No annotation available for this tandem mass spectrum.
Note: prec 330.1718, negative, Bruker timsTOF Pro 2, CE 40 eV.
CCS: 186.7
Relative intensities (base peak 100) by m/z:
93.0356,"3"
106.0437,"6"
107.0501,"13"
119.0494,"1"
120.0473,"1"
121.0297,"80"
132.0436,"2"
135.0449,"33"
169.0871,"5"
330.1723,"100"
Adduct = [M-H]-
Formula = C19H25NO4
Smiles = O=C(N1CCOC(c2cccc(O)c2)C1)C1(C2CC2)CCOCC1
